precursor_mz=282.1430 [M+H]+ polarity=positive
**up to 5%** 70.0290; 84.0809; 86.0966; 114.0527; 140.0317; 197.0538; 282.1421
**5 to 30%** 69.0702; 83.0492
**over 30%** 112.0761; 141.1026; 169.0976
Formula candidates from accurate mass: C11H18F3N3O2 (+2.2 ppm), C9H15N9O2 (+3.0 ppm), C14H17F2N3O (+6.2 ppm); 13 CHNOPSFCl formulas within 10 ppm. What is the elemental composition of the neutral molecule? C11H18F3N3O2. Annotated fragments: 169.0976 C8H13N2O2+, 141.1026 C7H13N2O+, 112.0761 C6H10NO+, 83.0492 C5H7O+, 69.0702 C5H9+. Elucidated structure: CC1CCN(C(=O)NCC(=O)N(C)CC(F)(F)F)C1. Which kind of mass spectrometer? Bruker timsTOF Pro 2. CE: 20/40/60 eV combined. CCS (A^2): 159.8.
